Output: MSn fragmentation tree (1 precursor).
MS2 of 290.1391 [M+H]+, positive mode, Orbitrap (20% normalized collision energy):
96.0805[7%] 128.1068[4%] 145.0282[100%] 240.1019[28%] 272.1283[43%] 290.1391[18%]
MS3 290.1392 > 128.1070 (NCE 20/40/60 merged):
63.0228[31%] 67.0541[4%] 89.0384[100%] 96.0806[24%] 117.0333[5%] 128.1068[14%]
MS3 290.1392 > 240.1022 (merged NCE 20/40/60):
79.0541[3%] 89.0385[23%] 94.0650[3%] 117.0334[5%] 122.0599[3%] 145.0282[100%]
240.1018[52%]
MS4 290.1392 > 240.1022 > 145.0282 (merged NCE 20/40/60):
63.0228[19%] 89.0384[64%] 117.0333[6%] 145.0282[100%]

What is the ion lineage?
C16H20NO4+ -(C9H6O3)-> C7H14NO+
C16H20NO4+ -(CH6O2)-> C15H14NO2+ -(C6H9N)-> C9H5O2+
Chemical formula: C16H19NO4
Best-matching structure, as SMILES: COCC1(O)CCN(C(=O)c2coc3ccccc23)CC1
